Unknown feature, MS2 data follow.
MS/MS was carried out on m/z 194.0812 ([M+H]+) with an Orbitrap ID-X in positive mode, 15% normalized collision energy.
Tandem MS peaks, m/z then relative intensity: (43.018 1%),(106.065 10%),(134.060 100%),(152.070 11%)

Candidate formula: C10H11NO3
SMILES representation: O=C(C)Nc1ccccc1CC(=O)O
Structure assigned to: 2-(2-acetamidophenyl)acetic acid
